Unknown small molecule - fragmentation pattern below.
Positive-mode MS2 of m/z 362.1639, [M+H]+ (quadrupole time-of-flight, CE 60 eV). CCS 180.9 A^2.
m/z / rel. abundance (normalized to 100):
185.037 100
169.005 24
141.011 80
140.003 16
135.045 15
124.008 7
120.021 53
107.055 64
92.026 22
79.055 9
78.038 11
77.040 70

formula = C19H24ClN3O2
smiles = COc1cc(CNC2CCN(c3ccccn3)CC2)cc(Cl)c1OC
